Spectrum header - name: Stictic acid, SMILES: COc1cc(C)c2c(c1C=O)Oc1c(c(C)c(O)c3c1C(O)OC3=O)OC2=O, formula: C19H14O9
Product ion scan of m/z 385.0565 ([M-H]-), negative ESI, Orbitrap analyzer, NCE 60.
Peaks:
55.0183;282 121.0288;145[C7H5O2-] 148.0158;111[C8H4O3-] 149.0236;97[C8H5O3-] 170.0728;105
181.0651;120 197.0598;709 198.0676;237 209.0599;658 210.0676;205
211.0390;325 225.0547;896 226.0625;810 237.0547;222[C15H9O3-] 239.0341;399
253.0497;343[C15H9O4-] 254.0575;1000[C15H10O4-] 265.0133;401 267.0289;714[C15H7O5-] 282.0525;120[C16H10O5-]
